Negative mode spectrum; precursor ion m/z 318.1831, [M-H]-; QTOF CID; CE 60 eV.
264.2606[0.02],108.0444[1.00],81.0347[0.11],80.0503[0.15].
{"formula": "C17H25N3O3", "smiles": "C(=O)(NC1CCN(C(=O)CC(C)C)CC1)c1cccc(=O)n1C"}
